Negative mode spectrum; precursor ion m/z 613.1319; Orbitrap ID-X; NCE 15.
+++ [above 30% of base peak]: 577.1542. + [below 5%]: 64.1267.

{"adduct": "[M+Cl]-", "formula": "C27H30O14", "np_class": "Shikimates and Phenylpropanoids; Flavonoids", "groups": "phenol; alcohol; glycoside; benzene ring", "smiles": "CC1OC(Oc2cc(O)c3c(=O)c(OC4OC(C)C(O)C(O)C4O)c(-c4ccc(O)cc4)oc3c2)C(O)C(O)C1O", "name": "Kaempferitrin", "reported_from": "Arabidopsis thaliana, Chenopodiastrum murale, among others"}
